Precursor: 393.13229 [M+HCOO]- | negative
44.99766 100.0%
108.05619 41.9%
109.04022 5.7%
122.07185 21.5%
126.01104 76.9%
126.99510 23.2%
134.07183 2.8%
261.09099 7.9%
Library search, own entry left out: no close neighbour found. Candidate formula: C17H21ClN4O2. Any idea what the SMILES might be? n1nc(C)ccc1NCCNC(=O)C(C)(C)Oc1ccc(Cl)cc1. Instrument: Orbitrap ID-X. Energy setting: 60% (normalized).
